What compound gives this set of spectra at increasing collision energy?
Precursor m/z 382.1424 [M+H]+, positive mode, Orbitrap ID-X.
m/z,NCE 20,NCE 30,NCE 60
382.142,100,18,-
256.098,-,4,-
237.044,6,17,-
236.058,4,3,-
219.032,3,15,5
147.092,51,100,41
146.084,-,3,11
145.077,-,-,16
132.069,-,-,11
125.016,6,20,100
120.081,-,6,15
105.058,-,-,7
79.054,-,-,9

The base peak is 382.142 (C20H21ClN5O+) when the collision energy is low and 125.016 (C7H6Cl+) when it is high.
Fragments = 219.032 C11H8ClN2O+, 147.092 C9H11N2+, 146.084 C9H10N2+, 145.077 C9H9N2+, 132.069 C8H8N2+, 125.016 C7H6Cl+, 120.081 C8H10N+
Formula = C20H20ClN5O
Smiles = n1c(C(=O)NN=Cc2ccc(N(C)C)cc2)ccn1Cc1ccc(Cl)cc1
Name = 1-(4-chlorobenzyl)-N'-[4-(dimethylamino)benzylidene]-1H-pyrazole-3-carbohydrazide
